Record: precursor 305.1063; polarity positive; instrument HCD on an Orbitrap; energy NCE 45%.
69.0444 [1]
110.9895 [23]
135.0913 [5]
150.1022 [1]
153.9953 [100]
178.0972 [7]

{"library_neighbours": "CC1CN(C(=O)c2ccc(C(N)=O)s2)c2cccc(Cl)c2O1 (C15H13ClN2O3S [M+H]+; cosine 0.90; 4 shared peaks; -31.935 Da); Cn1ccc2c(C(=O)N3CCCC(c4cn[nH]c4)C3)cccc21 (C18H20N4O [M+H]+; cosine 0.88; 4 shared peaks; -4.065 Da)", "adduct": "[M+H]+", "formula": "C14H16N4O2S", "fragments": "178.0972 C9H12N3O+, 153.9953 C6H4NO2S+, 135.0913 C8H11N2+, 110.9895 C5H3OS+", "groups": "amide; piperidine; thiophene; imidazole", "smiles": "NC(=O)c1ccc(C(=O)N2CCC(c3ncc[nH]3)CC2)s1", "name": "5-[4-(1H-imidazol-2-yl)piperidine-1-carbonyl]thiophene-2-carboxamide"}
